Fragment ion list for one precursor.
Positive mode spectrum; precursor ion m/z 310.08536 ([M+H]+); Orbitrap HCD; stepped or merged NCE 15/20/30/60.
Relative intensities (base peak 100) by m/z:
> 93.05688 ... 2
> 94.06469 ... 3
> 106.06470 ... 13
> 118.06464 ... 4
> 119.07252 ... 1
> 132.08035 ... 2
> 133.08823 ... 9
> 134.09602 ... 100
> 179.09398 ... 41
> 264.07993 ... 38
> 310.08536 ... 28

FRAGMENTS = 264.07993 C12H14N3O2S+; 179.09398 C10H13NO2+; 134.09602 C9H12N+; 133.08823 C9H11N+; 118.06464 C8H8N+
FORMULA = C13H15N3O4S
RDBE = 8
SMILES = O=C(O)C(C)(C)c1ccc(NS(=O)(=O)c2cnc[nH]2)cc1
